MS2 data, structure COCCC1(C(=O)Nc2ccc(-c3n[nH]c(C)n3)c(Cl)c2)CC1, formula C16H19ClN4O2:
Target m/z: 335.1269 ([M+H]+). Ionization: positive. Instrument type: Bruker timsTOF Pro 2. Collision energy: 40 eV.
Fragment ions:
{209.059, 100}; {210.044, 70}; {235.039, 65} C10H8ClN4O+; {85.065, 61} C5H9O+; {303.100, 35} C15H16ClN4O+; {67.054, 34} C5H7+; {335.127, 33} C16H20ClN4O2+; {95.049, 28} C6H7O+; {207.045, 22}; {275.105, 21} C14H16ClN4+; {307.132, 21} C15H20ClN4O+; {208.051, 20}; {247.074, 19} C12H12ClN4+
